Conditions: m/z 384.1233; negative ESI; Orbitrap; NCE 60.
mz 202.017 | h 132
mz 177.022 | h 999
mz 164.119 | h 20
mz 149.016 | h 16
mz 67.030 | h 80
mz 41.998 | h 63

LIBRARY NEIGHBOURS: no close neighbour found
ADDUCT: [M-H]-
CANDIDATE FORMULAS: C19H20ClN5O2 (+0.1 ppm), C14H25F2N3O3S2 (+0.1 ppm), C10H22ClFN9O2P (-0.2 ppm), C13H21F2N3O8 (+2.4 ppm), C15H18F3N7S (+2.4 ppm); 57 CHNOPSFCl formulas within 5 ppm
FORMULA: C19H20ClN5O2
PRECURSOR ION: C19H19ClN5O2-
SMILES: O=C(NC1CC(Cn2ccnc2)CC1O)c1cn[nH]c1-c1ccc(Cl)cc1
